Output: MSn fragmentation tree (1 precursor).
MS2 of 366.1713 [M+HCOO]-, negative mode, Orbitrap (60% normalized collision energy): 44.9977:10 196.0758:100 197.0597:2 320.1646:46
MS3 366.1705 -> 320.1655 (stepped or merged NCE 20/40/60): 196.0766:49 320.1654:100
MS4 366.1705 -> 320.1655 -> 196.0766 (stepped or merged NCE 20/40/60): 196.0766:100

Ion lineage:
C22H24NO4- -(CH2O2)-> C21H22NO2- -(C8H12O)-> C13H10NO-
- Anyone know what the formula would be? C21H23NO2
- Can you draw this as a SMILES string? O=C(CCC1CCCC1)Nc1ccc(C(=O)c2ccccc2)cc1
